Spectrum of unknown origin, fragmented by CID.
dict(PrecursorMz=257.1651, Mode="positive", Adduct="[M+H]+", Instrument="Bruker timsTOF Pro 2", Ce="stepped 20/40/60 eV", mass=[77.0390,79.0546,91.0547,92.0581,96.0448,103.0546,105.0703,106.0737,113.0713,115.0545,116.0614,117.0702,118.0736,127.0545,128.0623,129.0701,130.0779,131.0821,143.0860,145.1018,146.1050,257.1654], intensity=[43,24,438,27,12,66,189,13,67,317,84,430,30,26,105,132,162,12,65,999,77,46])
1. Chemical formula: C16H20N2O
2. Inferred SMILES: Cc1cc(CNC2CC(C)(c3ccccc3)C2)on1
